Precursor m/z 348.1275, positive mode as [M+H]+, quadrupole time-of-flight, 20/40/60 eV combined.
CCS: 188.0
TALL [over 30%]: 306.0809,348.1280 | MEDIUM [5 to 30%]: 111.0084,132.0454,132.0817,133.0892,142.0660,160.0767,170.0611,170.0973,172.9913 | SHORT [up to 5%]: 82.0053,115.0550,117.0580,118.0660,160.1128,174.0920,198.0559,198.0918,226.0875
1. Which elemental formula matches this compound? C18H21NO4S
2. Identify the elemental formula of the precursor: C18H22NO4S+
3. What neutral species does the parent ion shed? C3H6 (propene) to 306.0809
4. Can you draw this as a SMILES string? CC(C)c1ccc2c(c1)CCCN2C(=O)c1ccc(S(C)(=O)=O)o1
5. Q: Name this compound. 1-(5-methanesulfonylfuran-2-carbonyl)-6-(propan-2-yl)-1,2,3,4-tetrahydroquinoline
